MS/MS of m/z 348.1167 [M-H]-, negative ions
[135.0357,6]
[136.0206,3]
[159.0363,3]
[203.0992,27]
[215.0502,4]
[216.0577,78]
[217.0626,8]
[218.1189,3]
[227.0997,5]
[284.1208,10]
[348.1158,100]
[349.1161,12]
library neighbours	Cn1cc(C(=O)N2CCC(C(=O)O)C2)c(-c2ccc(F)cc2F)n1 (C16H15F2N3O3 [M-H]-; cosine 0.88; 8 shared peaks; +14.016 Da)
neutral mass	349.1238
candidate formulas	C17H17F2N3O3 (+0.5 ppm), C17H20FN3O2S (-5.9 ppm), C10H20FN9S2 (-7.8 ppm); 78 CHNOPSFCl formulas within 10 ppm
formula	C17H17F2N3O3
precursor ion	C17H16F2N3O3-
smiles	Cn1cc(C(=O)N2CCCC(C(=O)O)C2)c(-c2ccc(F)cc2F)n1
name	1-[3-(2,4-difluorophenyl)-1-methyl-1H-pyrazole-4-carbonyl]piperidine-3-carboxylic acid
instrument	Bruker timsTOF Pro 2
collision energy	stepped 20/40/60 eV
ccs	190.4
